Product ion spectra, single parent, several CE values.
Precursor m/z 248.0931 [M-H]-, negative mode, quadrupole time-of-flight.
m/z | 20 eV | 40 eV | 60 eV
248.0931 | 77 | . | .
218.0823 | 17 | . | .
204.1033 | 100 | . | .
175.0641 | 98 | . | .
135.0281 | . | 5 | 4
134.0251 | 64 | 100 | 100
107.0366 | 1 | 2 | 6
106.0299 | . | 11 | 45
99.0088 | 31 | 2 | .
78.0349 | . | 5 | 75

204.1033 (C12H14NO2-) dominates at low energy and 134.0251 (C7H4NO2-) at high energy.
Fragments	218.0823 C12H12NO3-, 204.1033 C12H14NO2-, 175.0641 C10H9NO2-, 134.0251 C7H4NO2-, 106.0299 C6H4NO-, 99.0088 C4H3O3-, 78.0349 C5H4N-
Formula	C13H15NO4
Smiles	C(=O)(O)C1CC(=O)N(c2ccc(OCC)cc2)C1
